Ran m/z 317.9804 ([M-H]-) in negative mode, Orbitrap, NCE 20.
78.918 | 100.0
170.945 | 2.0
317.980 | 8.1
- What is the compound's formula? C11H14BrNO3S
- Precursor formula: C11H13BrNO3S-
- Assign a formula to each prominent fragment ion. 78.918 Br-
- Which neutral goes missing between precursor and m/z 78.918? C11H13NO3S
- Do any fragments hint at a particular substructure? 78.918 = bromide
- Can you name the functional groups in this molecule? amide; sulfonamide; benzene ring; aryl bromide
- Structural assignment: CCCCC(=O)NS(=O)(=O)c1ccccc1Br
